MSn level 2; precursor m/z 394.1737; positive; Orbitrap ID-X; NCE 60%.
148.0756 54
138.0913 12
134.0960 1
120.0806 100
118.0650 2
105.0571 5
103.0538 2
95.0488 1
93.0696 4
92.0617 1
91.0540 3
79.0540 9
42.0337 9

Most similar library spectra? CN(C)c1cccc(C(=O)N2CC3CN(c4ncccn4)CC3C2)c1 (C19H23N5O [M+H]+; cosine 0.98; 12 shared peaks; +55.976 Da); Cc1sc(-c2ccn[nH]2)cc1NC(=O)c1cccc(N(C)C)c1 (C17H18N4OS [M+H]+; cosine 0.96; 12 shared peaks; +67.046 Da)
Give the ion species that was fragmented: [M+H]+
Mass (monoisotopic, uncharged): 393.1664
Possible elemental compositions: C20H22F3N3O2 (0.0 ppm), C19H33Cl2NOS (+1.1 ppm), C10H29ClN7O5P (+2.0 ppm); 50 CHNOPSFCl formulas within 5 ppm
Give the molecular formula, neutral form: C20H22F3N3O2
Elemental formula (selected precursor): C20H23F3N3O2+
Annotated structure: CN(C)c1cccc(C(=O)N2CCC(COc3cccc(C(F)(F)F)n3)C2)c1
